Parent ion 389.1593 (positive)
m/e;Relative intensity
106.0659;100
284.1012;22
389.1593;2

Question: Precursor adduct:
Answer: [M+H]+
Question: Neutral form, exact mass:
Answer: 388.1511
Question: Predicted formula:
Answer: C20H19F3N4O
Question: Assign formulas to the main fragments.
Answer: 284.1012 C13H13F3N3O+
Question: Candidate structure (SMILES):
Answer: O=C(Nc1ccn(CCc2ccncc2)n1)c1ccc(CCC(F)(F)F)cc1
Question: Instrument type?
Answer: Bruker timsTOF Pro 2
Question: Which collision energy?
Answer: 20 eV
Question: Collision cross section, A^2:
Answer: 195.6
